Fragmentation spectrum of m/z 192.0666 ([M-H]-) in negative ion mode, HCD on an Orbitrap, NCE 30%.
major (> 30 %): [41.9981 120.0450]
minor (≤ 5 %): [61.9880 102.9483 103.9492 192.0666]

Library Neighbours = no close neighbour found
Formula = C10H11NO3
Fragments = 120.0450 C7H6NO-; 41.9981 CNO-
Rdbe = 6
Class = Benzenoids > Benzene and substituted derivatives
Groups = carboxylic acid, amide, benzene ring
Name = Betamipron
Smiles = O=C(O)CCNC(=O)c1ccccc1
